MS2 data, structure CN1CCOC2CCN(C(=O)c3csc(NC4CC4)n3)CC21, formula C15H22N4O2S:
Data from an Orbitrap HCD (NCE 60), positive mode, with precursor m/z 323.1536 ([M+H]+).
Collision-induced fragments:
[(185.0379 | 100) (140.1067 | 14) (139.0322 | 8) (88.0753 | 7) (88.0212 | 46) (73.0103 | 9) (70.0648 | 7) (58.0648 | 17)]
